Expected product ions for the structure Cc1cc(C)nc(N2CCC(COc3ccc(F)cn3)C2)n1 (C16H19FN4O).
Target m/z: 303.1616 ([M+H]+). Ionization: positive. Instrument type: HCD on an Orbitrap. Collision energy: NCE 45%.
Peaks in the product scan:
# MAJOR (> 30 %)
136.0867 [C7H10N3+] 162.1024 [C9H12N3+] 190.1337 [C11H16N3+]
# MODERATE (5–30 %)
188.1181 [C11H14N3+]
# MINOR (≤ 5 %)
67.0539 [C5H7+] 124.0866 [C6H10N3+] 125.0707 175.1104 [C10H13N3+]
